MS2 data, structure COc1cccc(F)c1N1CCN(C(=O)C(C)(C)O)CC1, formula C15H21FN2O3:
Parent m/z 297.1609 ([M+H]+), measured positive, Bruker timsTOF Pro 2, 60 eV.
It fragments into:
Mass|I|assignment
83.030|3|C5H4F+
92.050|9|
95.030|2|C6H4F+
109.050|8|
110.061|2|C6H8NO+
112.056|3|C6H7FN+
125.040|3|C7H6FO+
138.036|100|C7H5FNO+
149.052|3|
152.051|7|C8H7FNO+
154.067|4|C8H9FNO+
168.082|8|C9H11FNO+
